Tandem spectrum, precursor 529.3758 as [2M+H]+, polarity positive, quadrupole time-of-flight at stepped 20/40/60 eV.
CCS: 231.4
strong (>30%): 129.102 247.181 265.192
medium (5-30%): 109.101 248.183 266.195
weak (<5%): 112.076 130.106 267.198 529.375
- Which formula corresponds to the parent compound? C15H24N2O2
- Product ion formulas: 265.192 C15H25N2O2+; 247.181 C15H23N2O+; 129.102 C6H13N2O+; 112.076 C6H10NO+; 109.101 C8H13+
- Give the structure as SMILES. O=C(CC1CC2CCC1C2)NCCC1CCC(=O)N1
- Name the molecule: 2-{bicyclo[2.2.1]heptan-2-yl}-N-{2-[(2S)-5-oxopyrrolidin-2-yl]ethyl}acetamide
